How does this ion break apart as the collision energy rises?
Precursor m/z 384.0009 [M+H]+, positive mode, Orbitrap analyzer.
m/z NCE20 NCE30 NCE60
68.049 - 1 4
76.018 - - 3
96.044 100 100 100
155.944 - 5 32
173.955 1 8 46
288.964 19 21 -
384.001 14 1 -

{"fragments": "288.964 C9H10BrN2O2S+, 155.944 C5H3BrN+, 96.044 C5H6NO+", "formula": "C14H14BrN3O3S", "smiles": "O=S(=O)(c1cncc(Br)c1)N1CCC(Oc2ccncc2)C1"}
